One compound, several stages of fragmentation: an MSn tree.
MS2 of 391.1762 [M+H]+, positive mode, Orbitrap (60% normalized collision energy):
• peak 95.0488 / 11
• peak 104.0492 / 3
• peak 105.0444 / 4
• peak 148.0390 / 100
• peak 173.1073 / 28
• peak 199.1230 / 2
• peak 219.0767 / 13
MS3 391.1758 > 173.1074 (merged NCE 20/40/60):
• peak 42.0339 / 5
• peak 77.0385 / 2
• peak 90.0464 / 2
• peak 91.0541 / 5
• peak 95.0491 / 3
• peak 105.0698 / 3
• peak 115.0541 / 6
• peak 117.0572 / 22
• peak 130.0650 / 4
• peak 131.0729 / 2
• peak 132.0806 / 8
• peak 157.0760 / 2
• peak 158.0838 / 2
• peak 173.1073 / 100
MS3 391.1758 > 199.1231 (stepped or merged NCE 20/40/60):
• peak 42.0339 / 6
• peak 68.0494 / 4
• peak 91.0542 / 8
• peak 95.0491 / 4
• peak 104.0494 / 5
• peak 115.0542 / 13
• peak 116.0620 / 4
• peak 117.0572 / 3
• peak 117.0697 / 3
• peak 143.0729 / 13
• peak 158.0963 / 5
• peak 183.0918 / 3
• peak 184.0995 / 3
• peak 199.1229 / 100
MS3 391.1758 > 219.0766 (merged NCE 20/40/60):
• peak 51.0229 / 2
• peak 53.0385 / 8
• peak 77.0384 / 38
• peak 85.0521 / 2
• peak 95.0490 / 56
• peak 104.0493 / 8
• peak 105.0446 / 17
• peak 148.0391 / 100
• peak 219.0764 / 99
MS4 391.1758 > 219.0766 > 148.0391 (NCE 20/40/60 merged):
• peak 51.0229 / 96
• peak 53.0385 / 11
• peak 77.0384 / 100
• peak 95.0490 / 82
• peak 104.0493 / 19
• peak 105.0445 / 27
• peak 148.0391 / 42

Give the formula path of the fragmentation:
C22H23N4O3+ -(C11H10N2O3)-> C11H13N2+
C22H23N4O3+ -(C9H8N2O3)-> C13H15N2+
C22H23N4O3+ -(C11H12N2)-> C11H11N2O3+ -(C3H5NO)-> C8H6NO2+
Assigned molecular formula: C22H22N4O3. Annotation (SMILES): Cc1nn(CCNC(=O)Cn2c(=O)oc3ccccc32)c(C)c1-c1ccccc1.
